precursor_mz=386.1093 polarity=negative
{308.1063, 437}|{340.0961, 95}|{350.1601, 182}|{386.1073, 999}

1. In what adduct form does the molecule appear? [M-H]-
2. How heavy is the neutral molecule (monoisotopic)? 387.1165
3. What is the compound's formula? C18H18FN5O2S
4. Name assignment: Atuveciclib
5. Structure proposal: COc1cc(F)ccc1-c1ncnc(Nc2cccc(CS(C)(=N)=O)c2)n1
6. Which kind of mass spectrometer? Orbitrap ID-X
7. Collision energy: 20% (normalized)
